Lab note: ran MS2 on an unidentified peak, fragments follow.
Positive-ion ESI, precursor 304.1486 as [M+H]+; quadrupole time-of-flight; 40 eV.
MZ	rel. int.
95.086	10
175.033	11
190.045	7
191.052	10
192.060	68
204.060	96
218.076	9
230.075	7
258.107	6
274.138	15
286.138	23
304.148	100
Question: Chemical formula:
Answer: C16H21N3OS
Question: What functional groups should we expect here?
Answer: alcohol; aniline nitrogen; piperidine; thiophene; pyrimidine
Question: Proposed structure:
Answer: OCCC1CCCCN1c1ncnc2sc3c(c12)CCC3
Question: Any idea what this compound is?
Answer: 2-(1-{7-thia-9,11-diazatricyclo[6.4.0.0,2,6]dodeca-1(12),2(6),8,10-tetraen-12-yl}piperidin-2-yl)ethan-1-ol
